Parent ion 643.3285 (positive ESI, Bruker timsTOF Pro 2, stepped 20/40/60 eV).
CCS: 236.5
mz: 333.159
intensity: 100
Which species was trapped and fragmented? [2M+Na]+
Exact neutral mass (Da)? 310.1693
Formula: C16H23FN2O3
